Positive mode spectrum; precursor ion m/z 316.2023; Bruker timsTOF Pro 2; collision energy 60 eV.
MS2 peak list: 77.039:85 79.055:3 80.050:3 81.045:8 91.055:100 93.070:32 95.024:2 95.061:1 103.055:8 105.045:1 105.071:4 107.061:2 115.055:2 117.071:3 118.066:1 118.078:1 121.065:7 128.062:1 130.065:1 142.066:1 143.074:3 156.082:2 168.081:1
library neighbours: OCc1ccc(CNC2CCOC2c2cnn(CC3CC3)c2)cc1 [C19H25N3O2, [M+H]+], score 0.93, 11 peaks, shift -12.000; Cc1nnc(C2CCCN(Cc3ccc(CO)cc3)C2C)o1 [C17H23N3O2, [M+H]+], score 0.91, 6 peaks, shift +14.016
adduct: [M+H]+
formula: C18H25N3O2
diagnostic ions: 91.055 = benzyl/tropylium, 77.039 = phenyl
smiles: CC(C)n1cc(C2OCCC2NCc2ccc(CO)cc2)cn1
